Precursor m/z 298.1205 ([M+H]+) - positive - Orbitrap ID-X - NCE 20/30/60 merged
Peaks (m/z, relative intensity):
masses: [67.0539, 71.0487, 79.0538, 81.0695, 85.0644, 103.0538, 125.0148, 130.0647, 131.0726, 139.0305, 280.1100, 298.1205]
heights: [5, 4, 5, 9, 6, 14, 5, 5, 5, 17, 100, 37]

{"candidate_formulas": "C15H20ClNO3 (+0.2 ppm), C11H18F3N3OS (+3.2 ppm), C12H21ClFNO4 (-3.7 ppm); 15 CHNOPSFCl formulas within 5 ppm", "formula": "C15H20ClNO3", "smiles": "O=C(O)CC1CCN(CC(O)c2cccc(Cl)c2)CC1"}
